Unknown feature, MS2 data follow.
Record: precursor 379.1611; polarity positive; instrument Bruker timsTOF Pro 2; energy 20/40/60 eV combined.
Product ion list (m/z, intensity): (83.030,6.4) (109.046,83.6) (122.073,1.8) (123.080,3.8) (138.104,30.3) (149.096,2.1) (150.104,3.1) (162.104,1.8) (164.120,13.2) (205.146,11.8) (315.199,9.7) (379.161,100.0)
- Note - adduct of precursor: [M+H]+
- Neutral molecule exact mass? 378.1526
- m/z 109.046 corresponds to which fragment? C7H6F+
- How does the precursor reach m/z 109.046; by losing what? C11H18N4O2S
- Which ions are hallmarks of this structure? 109.046 = fluorobenzyl
- What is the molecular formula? C18H23FN4O2S
- Does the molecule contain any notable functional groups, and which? aniline nitrogen; sulfonamide; benzene ring; piperazine; pyrimidine; aryl fluoride
- SMILES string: CC(C)c1ccnc(N2CCN(S(=O)(=O)Cc3cccc(F)c3)CC2)n1
